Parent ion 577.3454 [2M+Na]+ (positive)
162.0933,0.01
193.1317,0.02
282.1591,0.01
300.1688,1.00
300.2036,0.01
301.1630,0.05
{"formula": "C15H23N3O2", "fragments": "300.1688 C15H23N3NaO2+", "smiles": "[nH]1ccc(C)c1C(=O)NC1CCC(=O)NC1C(C)(C)C", "instrument": "Bruker timsTOF Pro 2", "collision_energy": "20/40/60 eV combined", "ccs": "242.1"}
